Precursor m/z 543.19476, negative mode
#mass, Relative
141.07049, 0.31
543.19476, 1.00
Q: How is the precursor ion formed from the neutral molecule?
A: [M+Cl]-
Q: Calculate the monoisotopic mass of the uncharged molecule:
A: 508.2273
Q: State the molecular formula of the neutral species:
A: C27H34F2O7
Q: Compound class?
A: Steroids and steroid derivatives / Pregnane steroids
Q: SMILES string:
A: CCCC(=O)OC1(C(=O)COC(C)=O)CCC2C3CC(F)C4=CC(=O)C=CC4(C)C3(F)C(O)CC21C
Q: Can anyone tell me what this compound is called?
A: difluprednate
Q: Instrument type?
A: Orbitrap ID-X
Q: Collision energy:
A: stepped or merged NCE 20/30/60
